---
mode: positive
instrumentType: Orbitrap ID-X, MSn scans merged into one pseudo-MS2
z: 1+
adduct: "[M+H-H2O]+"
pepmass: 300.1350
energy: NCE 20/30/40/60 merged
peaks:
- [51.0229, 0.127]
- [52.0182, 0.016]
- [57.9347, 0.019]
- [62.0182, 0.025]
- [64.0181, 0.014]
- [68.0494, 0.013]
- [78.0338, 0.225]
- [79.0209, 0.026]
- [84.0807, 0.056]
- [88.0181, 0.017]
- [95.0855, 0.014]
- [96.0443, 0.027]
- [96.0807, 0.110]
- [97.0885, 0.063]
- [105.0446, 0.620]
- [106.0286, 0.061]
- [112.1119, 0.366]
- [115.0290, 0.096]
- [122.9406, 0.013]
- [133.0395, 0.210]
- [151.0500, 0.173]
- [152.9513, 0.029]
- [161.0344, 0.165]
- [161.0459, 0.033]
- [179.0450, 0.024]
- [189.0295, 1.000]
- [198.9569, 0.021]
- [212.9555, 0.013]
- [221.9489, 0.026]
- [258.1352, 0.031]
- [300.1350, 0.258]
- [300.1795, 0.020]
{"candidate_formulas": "C16H25ClFNS (+0.8 ppm), C16H19N3O4 (+2.3 ppm), C14H24NO5P (-2.9 ppm), C14H24FN3S2 (-4.0 ppm); 20 CHNOPSFCl formulas within 5 ppm", "formula": "C16H19N3O4", "fragments": "189.0295 C9H5N2O3+; 161.0344 C8H5N2O2+; 133.0395 C7H5N2O+; 115.0290 C7H3N2+; 112.1119 C7H14N+; 96.0807 C6H10N+; 78.0338 C5H4N+; 51.0229 C4H3+", "smiles": "CC(C)(O)C1CCCN1C(=O)c1ccc2[nH]c(=O)c(=O)[nH]c2c1"}
